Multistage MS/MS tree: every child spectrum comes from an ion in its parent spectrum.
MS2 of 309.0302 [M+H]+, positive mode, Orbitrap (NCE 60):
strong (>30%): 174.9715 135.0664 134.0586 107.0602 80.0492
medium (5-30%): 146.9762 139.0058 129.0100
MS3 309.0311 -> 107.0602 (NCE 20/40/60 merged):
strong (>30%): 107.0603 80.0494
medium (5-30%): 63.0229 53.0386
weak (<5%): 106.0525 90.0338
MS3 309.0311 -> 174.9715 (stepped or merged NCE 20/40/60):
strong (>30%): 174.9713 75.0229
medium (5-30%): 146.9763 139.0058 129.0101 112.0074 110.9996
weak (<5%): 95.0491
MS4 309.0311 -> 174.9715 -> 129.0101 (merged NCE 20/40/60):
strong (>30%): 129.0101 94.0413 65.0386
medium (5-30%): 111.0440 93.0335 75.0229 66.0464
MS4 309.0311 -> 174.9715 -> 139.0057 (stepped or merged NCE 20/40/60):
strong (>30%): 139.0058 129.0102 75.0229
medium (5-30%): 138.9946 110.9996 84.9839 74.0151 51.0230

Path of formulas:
C13H11Cl2N4O+ -(C6H6N4)-> C7H5Cl2O+
Q: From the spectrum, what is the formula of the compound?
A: C13H10Cl2N4O
Q: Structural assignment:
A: Oc1c(Cl)cc(Cl)cc1CNc1ccc2n[nH]nc2c1
